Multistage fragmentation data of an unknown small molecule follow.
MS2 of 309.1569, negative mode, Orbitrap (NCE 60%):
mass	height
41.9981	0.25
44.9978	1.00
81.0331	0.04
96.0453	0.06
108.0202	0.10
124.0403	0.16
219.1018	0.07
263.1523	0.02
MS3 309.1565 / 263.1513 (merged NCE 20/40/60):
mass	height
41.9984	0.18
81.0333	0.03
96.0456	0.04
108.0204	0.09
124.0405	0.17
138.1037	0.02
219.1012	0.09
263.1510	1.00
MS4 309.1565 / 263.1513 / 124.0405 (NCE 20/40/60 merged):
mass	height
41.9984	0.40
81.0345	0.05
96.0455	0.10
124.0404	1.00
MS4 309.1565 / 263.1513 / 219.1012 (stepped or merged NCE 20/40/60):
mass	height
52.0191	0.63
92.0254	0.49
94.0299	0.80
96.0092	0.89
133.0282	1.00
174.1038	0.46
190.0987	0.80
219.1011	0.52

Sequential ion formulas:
C14H21N4O4-, minus CH2O2 gives C13H19N4O2-, minus C7H13N3 gives C6H6NO2-
C14H21N4O4-, minus CH2O2 gives C13H19N4O2-, minus C2H6N gives C11H13N3O2-
1. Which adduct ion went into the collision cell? [M+HCOO]-
2. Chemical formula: C13H20N4O2
3. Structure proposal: C1(=O)CC(C(=O)Nc2cnn(CC(C)C)c2)CCN1
